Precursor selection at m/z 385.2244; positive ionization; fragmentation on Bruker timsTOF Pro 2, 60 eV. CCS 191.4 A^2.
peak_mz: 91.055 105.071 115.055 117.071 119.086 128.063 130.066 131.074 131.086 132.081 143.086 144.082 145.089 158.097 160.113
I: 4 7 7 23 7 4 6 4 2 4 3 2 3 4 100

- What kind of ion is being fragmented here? [M+H]+
- Deduce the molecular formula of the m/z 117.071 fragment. C9H9+
- Name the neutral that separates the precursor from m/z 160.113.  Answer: C10H15N3O3
- Elemental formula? C21H28N4O3
- Propose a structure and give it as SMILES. CC(C(=O)N1CCC(C2(C)NC(=O)NC2=O)CC1)N1CCc2ccccc2C1
